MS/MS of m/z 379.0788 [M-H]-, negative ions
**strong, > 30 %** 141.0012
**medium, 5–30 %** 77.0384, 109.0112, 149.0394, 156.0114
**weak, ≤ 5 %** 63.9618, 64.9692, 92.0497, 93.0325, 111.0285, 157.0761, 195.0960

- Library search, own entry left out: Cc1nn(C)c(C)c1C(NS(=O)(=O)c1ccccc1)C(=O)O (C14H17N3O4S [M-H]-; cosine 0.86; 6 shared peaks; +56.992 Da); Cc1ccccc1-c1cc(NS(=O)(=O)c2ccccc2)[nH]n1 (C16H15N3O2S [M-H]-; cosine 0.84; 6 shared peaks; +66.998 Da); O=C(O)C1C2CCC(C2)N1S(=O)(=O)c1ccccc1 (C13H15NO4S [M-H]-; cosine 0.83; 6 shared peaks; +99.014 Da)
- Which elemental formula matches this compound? C17H20N2O4S2
- Assigned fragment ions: 156.0114 C6H6NO2S-, 141.0012 C6H5O2S-, 109.0112 C6H5S-, 77.0384 C6H5-, 64.9692 HO2S-, 63.9618 O2S-
- Which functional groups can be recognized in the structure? carboxylic acid; tertiary amine; sulfonamide; benzene ring; piperazine; thiophene
- SMILES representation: Cc1sc(C(=O)O)cc1CN1CCN(S(=O)(=O)c2ccccc2)CC1
- Instrument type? Bruker timsTOF Pro 2
- CE: 60 eV
- CCS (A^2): 202.3
